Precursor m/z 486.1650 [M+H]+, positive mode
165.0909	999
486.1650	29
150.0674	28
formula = C25H22F3N3O4
smiles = COc1ccc(CCn2c(=O)c3ncccc3n(Cc3cccc(C(F)(F)F)c3)c2=O)cc1OC
instrument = Orbitrap ID-X
collision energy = NCE 30%
